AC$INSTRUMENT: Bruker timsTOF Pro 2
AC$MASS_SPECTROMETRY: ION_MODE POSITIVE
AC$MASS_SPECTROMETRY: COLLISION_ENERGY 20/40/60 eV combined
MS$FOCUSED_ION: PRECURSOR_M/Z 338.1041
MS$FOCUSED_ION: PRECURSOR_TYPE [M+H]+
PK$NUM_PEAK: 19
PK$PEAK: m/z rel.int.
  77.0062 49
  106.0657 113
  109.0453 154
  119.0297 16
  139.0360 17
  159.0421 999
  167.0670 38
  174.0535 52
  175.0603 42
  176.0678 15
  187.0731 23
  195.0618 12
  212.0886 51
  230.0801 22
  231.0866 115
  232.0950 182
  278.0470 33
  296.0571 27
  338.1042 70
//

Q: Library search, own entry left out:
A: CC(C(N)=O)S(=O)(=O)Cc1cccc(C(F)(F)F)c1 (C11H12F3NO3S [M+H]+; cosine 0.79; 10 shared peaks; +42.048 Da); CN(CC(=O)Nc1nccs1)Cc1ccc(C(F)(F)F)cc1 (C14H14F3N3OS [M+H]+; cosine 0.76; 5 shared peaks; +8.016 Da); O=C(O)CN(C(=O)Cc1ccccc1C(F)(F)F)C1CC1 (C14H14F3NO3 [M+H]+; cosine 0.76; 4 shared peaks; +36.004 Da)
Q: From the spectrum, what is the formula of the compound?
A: C14H18F3NO3S
Q: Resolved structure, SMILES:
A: CC(C)S(=O)(=O)C(C)C(=O)NCc1ccc(C(F)(F)F)cc1
